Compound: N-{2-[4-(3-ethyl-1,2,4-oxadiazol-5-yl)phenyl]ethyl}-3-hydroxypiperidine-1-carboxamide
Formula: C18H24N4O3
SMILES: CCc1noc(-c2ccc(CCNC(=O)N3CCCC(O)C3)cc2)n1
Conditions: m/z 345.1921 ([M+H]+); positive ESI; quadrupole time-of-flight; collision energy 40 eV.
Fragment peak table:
(84.0820 100) C5H10N+
(102.0922 35) C5H12NO+
(128.0712 5) C6H10NO2+
(131.0500 10) C9H7O+
(201.1028 8) C12H13N2O+
Collision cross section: 177.2
